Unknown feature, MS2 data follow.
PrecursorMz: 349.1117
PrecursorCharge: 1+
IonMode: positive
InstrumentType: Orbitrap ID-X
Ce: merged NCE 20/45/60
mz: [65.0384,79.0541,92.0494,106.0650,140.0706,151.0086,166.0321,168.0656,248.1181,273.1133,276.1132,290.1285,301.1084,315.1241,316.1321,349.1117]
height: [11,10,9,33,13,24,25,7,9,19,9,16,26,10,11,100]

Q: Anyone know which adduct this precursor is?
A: [M+H-H2O]+
Q: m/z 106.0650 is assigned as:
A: C7H8N+
Q: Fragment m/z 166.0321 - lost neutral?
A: C11H9N3
Q: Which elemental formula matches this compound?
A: C19H18N4O2S
Q: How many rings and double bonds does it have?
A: 13
Q: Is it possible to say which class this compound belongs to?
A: Sulfinylbenzimidazoles
Q: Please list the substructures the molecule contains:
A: methoxy, benzene ring, pyridine, imidazole
Q: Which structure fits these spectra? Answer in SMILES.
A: COc1ccnc(C[S+]([O-])c2nc3ccc(-n4cccc4)cc3[nH]2)c1C
